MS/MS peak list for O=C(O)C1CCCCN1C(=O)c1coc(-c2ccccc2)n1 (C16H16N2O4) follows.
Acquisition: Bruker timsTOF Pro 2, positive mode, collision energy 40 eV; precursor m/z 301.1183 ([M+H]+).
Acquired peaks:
strong (>30%): 172.0400 144.0454 116.0503
medium (5-30%): 84.0812
weak (<5%): 255.1127 190.0496 89.0389
Ion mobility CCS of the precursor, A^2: 169.0
